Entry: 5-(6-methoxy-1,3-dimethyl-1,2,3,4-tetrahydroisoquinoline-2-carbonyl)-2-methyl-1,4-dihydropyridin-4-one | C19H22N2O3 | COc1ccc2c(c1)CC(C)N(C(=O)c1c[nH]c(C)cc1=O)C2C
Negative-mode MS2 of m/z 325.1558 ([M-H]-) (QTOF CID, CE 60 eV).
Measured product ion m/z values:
Less abundant (5-30%) at m/z 107.0380 [C6H5NO-] 108.0459 [C6H6NO-] 131.0382 133.0660 [C9H9O-] 143.0503 [C10H7O-] 158.0614 [C10H8NO-].
Abundant (>30%) at m/z 144.0455 160.0771 [C10H10NO-].
Ion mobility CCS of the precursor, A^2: 184.1
